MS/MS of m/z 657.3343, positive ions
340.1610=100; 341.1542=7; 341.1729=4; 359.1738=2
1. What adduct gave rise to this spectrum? [2M+Na]+
2. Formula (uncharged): C15H22F3N3O
3. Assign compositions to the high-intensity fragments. 340.1610 C15H22F3N3NaO+
4. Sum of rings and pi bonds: 5
5. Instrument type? Bruker timsTOF Pro 2
6. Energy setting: 40 eV
7. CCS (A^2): 267.2
